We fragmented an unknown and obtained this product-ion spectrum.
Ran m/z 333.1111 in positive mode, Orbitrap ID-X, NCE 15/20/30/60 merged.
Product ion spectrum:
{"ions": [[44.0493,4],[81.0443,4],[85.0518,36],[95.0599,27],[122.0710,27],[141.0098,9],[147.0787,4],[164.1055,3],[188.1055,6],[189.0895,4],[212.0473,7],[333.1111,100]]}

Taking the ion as [M+H]+, the neutral mass is 333.1111 - 1.0073 = 332.1038 Da.
5 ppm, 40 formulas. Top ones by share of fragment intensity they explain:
C16H17ClN4O2 -0.5 ppm, 100%
C9H16F4N6OS -1.3 ppm, 100%
C12H18FN4O4P -3.5 ppm, 100%
C13H18ClFN4O3 -4.0 ppm, 100%
Rather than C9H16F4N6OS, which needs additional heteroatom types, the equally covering C16H17ClN4O2 is selected (-0.5 ppm, RDBE 10).
Main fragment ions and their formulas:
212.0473 C10H11ClNO2+, loss of C6H7N3
188.1055 C10H12N4+, loss of C6H6ClO2
164.1055 C8H12N4+, loss of C8H6ClO2
147.0787 C8H9N3+, loss of C8H9ClNO2
141.0098 C7H6ClO+, loss of C9H12N4O
122.0710 C6H8N3+, loss of C10H10ClNO2
44.0493 C2H6N+, loss of C14H12ClN3O2
Which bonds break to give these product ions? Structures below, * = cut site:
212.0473 *CCNC(=O)COc1ccc(Cl)cc1
164.1055 *NCCn1ccn2nc(C)cc12
147.0787 *CCn1ccn2nc(C)cc12
141.0098 *COc1ccc(Cl)cc1
It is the C16H17ClN4O2 compound drawn as c1(Cl)ccc(OCC(=O)NCCn2ccn3nc(C)cc23)cc1.
